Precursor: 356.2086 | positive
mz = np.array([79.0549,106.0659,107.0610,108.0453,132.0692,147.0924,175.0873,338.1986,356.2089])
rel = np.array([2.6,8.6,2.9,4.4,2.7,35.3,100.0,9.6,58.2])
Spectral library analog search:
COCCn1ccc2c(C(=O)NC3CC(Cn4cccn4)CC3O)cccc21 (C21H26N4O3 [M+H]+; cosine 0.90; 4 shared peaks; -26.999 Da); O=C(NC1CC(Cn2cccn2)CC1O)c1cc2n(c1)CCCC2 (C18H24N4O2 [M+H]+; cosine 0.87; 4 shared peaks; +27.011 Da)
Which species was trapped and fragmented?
[M+H]+
Based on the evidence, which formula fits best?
C19H25N5O2
What's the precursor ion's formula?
C19H26N5O2+
Annotate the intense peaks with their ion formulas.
338.1986 C19H24N5O+; 175.0873 C10H11N2O+; 147.0924 C9H11N2+; 108.0453 C6H6NO+; 106.0659 C7H8N+
Connectivity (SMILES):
O=C(NC1CC(Cn2cccn2)CC1O)c1c(C)nc(C2CC2)nc1C
Which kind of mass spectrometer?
Bruker timsTOF Pro 2
Collision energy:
stepped 20/40/60 eV
Collision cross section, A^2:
186.4
